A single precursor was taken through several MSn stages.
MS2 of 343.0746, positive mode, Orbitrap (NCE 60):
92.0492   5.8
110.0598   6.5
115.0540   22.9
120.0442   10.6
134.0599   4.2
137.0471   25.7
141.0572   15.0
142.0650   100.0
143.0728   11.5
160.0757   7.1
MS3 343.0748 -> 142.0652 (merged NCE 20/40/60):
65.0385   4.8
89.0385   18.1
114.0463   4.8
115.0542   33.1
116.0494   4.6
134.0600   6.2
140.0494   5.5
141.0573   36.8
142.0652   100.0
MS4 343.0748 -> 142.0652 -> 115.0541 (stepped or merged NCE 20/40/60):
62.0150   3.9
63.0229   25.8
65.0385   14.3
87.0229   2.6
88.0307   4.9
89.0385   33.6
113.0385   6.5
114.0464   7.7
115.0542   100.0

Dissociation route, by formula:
C17H15N2O4S+ -(C7H7NO4S)-> C10H8N+ -(CHN)-> C9H7+
- Precursor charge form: [M+H]+
- What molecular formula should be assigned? C17H14N2O4S
- Which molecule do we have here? 3-(6-methylquinoline-8-sulfonamido)benzoic acid
- Which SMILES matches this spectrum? Cc1cc(S(=O)(=O)Nc2cccc(C(=O)O)c2)c2ncccc2c1
